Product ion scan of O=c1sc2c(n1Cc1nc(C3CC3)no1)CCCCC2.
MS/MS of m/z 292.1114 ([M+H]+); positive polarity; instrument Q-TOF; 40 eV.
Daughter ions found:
mass=77.0402, height=3;
mass=91.0551, height=4;
mass=93.0709, height=9;
mass=98.0071, height=4 C4H4NS+;
mass=122.0976, height=2;
mass=123.0553, height=4 C6H7N2O+;
mass=154.0693, height=100 C8H12NS+;
mass=170.0645, height=19 C8H12NOS+;
mass=182.0640, height=5 C9H12NOS+
